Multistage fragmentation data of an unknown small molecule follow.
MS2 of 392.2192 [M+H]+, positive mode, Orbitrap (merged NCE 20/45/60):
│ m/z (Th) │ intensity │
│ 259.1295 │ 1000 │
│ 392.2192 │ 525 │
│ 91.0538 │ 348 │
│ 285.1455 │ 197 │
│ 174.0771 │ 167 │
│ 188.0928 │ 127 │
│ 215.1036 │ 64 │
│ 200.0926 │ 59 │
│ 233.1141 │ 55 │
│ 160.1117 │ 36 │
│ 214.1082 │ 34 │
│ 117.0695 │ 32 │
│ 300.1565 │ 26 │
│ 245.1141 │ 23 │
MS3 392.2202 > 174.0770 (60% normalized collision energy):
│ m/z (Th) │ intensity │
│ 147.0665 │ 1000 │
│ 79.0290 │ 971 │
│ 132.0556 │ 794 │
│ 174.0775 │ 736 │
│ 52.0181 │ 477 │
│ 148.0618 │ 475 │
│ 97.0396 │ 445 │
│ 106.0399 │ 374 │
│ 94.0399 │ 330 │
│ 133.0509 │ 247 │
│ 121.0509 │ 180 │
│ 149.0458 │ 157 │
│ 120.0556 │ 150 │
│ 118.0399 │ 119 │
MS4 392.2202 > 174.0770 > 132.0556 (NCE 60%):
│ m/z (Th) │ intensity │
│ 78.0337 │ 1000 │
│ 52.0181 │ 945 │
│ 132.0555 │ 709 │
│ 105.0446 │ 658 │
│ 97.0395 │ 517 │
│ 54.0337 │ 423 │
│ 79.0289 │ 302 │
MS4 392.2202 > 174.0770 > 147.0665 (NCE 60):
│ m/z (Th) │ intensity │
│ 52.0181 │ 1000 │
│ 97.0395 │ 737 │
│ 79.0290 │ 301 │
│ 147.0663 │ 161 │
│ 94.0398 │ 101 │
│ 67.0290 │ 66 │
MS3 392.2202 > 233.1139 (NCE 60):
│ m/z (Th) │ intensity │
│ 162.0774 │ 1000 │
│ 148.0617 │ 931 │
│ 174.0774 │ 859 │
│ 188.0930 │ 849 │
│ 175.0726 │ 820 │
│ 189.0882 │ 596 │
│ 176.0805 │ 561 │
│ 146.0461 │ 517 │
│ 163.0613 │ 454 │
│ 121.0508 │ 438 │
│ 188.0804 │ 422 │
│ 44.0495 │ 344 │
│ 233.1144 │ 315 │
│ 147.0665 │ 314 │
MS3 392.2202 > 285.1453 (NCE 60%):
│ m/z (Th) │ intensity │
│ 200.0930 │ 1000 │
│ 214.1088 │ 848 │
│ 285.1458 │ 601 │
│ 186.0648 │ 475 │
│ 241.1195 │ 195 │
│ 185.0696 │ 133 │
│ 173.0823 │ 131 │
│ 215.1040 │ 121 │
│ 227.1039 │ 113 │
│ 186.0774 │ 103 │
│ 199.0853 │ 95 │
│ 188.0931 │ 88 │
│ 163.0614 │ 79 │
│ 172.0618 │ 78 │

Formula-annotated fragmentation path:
C21H26N7O+ -(C13H18N2O)-> C8H8N5+ -(CH2N2)-> C7H6N3+
C21H26N7O+ -(C13H18N2O)-> C8H8N5+ -(CHN)-> C7H7N4+
C21H26N7O+ -(C11H13N)-> C10H13N6O+
C21H26N7O+ -(C7H9N)-> C14H17N6O+
Question: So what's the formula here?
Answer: C21H25N7O
Question: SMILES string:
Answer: N1(Cc2ccccc2)CCN(c2nc(N3CCOCC3)c3nccnc3n2)CC1
